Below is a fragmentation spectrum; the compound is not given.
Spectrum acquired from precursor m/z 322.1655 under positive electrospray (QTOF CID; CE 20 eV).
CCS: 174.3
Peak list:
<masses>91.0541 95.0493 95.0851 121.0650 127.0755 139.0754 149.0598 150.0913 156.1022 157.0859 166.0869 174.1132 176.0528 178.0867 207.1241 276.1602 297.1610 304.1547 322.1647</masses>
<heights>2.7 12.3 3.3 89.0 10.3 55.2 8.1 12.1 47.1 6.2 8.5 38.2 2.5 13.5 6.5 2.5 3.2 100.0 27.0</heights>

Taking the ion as [M+H]+, the neutral mass is 322.1655 - 1.0073 = 321.1582 Da.
Candidate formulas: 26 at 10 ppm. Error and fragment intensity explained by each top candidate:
C10H23N7O3S -0.3 ppm, 92%
C17H23NO5 +1.9 ppm, 96%
C11H24N5O4P +5.1 ppm, 91%
We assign C17H23NO5, which fits the MS/MS peaks best (+1.9 ppm; RDBE = 7).
Consistent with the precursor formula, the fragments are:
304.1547 C17H22NO4+, loss of water (H2O)
178.0867 C10H12NO2+, loss of C7H12O3
174.1132 C8H16NO3+, loss of C9H8O2
156.1022 C8H14NO2+, loss of C9H10O3
150.0913 C9H12NO+, loss of C8H12O4
139.0754 C8H11O2+, loss of C9H13NO3
127.0755 C7H11O2+, loss of C10H13NO3
121.0650 C8H9O+, loss of C9H15NO4
95.0493 C6H7O+, loss of C11H17NO4
Matched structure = 3-[2-(2-methoxyphenyl)acetamido]-2-(oxan-4-yl)propanoic acid, C17H23NO5, COc1ccccc1CC(=O)NCC(C(=O)O)C1CCOCC1
